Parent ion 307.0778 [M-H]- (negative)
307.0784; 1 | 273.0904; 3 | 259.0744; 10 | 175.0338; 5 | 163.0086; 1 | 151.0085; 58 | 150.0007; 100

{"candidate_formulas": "C11H15ClF2N4O2 (-0.3 ppm), C16H18Cl2N2 (+1.2 ppm), C10H16N2O9 (-1.6 ppm), C15H12N6S (+2.1 ppm), C10H19ClF2O6 (+4.1 ppm); 32 CHNOPSFCl formulas within 5 ppm", "formula": "C15H12N6S", "groups": "thioether; benzene ring; imidazole; pyrimidine", "smiles": "Cc1nc2ccccc2nc1CSc1ncnc2nc[nH]c12", "instrument": "Orbitrap ID-X", "collision_energy": "45% (normalized)"}
